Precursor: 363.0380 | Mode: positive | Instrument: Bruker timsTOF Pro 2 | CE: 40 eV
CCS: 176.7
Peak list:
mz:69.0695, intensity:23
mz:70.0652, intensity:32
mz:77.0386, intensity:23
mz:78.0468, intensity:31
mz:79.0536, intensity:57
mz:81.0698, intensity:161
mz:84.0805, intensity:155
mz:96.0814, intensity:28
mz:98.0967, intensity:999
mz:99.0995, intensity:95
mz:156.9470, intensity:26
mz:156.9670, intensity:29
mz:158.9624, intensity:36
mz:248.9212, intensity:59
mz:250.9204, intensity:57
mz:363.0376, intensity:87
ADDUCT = [M+H]+
NEUTRAL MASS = 362.0300
FORMULA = C13H19BrN2O3S
FRAGMENTS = 248.9212 C7H6BrO3S+, 98.0967 C6H12N+, 84.0805 C5H10N+, 81.0698 C6H9+, 79.0536 C6H7+
NAME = 5-bromo-2-methoxy-N-[(piperidin-2-yl)methyl]benzene-1-sulfonamide
SMILES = COc1ccc(Br)cc1S(=O)(=O)NCC1CCCCN1
